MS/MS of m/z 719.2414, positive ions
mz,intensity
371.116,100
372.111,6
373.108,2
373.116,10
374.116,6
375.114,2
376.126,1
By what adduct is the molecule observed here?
[2M+Na]+
Computed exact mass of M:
348.1256
Which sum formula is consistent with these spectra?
C16H20N4O3S
Formula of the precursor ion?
C32H40N8NaO6S2+
Instrument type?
Bruker timsTOF Pro 2
Energy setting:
20 eV
Collision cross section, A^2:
261.8
